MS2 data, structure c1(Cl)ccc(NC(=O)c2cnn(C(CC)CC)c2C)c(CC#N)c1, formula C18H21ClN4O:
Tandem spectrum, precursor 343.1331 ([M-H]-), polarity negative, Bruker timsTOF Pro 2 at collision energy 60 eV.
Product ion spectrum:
strong (>30%): 81.0457 [C4H5N2-] 155.0258 [C9H3N2O-] 165.0229 [C8H6ClN2-] 191.0019 [C9H4ClN2O-] 212.0152 214.0176 [C11H5ClN3-] 225.0226 227.0376 239.0131 [C12H4ClN4-] 267.0447 [C14H8ClN4-]
medium (5-30%): 147.9959 [C8H3ClN-] 151.1240 [C9H15N2-] 164.0142 177.0362 190.0536 213.0090 231.0680 253.0272 [C13H6ClN4-] 254.0379 255.0464 [C13H8ClN4-]
